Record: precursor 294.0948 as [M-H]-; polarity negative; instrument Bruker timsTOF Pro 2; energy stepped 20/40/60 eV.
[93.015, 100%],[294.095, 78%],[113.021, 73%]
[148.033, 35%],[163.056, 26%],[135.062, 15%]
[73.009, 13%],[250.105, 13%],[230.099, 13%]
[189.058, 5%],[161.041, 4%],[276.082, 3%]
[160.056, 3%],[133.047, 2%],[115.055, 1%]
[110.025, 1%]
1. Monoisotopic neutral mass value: 295.1020
2. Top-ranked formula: C15H15F2NO3
3. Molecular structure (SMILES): C1CC1C(NC(=O)C1CC1C(=O)O)c1cc(F)ccc1F
4. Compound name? 2-{[cyclopropyl(2,5-difluorophenyl)methyl]carbamoyl}cyclopropane-1-carboxylic acid
